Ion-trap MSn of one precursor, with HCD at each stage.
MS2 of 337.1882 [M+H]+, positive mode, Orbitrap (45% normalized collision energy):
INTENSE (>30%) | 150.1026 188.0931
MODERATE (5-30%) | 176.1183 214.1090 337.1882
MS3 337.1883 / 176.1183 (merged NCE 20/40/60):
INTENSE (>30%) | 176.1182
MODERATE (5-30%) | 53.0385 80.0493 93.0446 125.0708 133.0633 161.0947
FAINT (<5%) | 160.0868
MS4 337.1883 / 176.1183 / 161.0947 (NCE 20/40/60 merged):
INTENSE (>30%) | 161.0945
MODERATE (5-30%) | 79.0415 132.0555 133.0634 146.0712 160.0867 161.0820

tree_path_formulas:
C17H21N8+, minus C7H7N5 gives C10H14N3+, minus CH3 gives C9H11N3+
Q: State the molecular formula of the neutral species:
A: C17H20N8
Q: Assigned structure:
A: C1CN(c2ncc(CC)cn2)CCN1c1cc(-n2cccn2)ncn1
